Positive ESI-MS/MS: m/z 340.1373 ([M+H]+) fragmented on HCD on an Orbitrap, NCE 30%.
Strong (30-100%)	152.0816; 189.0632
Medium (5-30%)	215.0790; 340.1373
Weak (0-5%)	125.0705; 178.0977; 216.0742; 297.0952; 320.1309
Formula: C15H16F3N5O
Smiles: Cn1ccnc(N2CCN(c3ccc(C(F)(F)F)cn3)CC2)c1=O
